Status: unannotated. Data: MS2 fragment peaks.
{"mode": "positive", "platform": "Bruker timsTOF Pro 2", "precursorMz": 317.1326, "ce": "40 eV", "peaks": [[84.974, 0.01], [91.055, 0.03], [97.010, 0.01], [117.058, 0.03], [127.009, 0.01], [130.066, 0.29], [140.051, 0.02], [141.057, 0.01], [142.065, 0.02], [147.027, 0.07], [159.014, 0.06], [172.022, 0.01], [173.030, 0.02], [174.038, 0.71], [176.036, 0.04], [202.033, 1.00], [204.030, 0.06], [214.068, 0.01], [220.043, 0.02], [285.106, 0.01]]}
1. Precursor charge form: [M+H]+
2. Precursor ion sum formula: C17H21N2O2S+
3. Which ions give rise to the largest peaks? 202.033 C11H8NOS+, 174.038 C10H8NS+, 159.014 C9H5NS+
4. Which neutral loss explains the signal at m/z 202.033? C6H13NO
5. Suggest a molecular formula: C17H20N2O2S
6. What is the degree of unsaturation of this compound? 9
7. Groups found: amide; methoxy; benzene ring; thiazole
8. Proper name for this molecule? N-cyclopropyl-N-(2-methoxyethyl)-2-(4-methylphenyl)-1,3-thiazole-4-carboxamide
9. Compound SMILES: C(COC)N(C(=O)c1csc(-c2ccc(C)cc2)n1)C1CC1
